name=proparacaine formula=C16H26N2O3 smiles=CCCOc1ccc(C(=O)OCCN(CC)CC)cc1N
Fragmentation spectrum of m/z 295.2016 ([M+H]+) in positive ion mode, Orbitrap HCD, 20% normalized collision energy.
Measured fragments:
over 30% at m/z 100.1121 [C6H14N+]	178.0864 [C10H12NO2+]	295.2020 [C16H27N2O3+].
5 to 30% at m/z 222.1129 [C12H16NO3+].
